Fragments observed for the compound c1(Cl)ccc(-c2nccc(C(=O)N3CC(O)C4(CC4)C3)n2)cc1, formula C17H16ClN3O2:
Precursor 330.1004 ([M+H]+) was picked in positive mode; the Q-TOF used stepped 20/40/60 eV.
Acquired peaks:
Tall [above 30% of base peak] at m/z 189.0225 [C10H6ClN2+] 312.0908 [C17H15ClN3O+].
Medium [5-30%] at m/z 330.1014 [C17H17ClN3O2+] 138.0114 162.0114 191.0375 [C10H8ClN2+] 246.0435 [C12H9ClN3O+] 234.0438 [C11H9ClN3O+] 284.0958 [C16H15ClN3+] 294.0803 [C17H13ClN3+].
Short [below 5%] at m/z 111.0004 [C6H4Cl+] 94.0663 [C6H8N+].
